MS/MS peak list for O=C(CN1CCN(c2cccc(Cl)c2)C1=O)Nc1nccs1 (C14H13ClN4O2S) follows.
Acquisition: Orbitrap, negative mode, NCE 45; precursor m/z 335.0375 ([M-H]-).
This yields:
335.037	3 [C14H12ClN4O2S-]
277.049	9
209.048	2
182.038	2 [C9H9ClNO-]
99.002	100 [C3H3N2S-]
71.991	6
65.014	5 [C3HN2-]
